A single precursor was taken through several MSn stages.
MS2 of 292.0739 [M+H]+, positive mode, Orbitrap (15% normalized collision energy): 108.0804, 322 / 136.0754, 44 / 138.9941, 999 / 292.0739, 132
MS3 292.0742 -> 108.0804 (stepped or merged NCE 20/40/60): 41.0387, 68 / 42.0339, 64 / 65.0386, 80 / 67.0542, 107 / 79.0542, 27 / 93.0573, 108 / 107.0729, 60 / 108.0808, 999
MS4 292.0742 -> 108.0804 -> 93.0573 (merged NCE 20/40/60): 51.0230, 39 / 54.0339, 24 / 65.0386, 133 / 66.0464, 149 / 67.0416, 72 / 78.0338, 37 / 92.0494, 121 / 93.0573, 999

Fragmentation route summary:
C15H15ClNO3+ -(C8H5ClO3)-> C7H10N+ -(CH3)-> C6H7N+
{"formula": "C15H14ClNO3", "smiles": "Cc1cc(CC(=O)O)n(C)c1C(=O)c1ccc(Cl)cc1", "name": "zomepirac"}
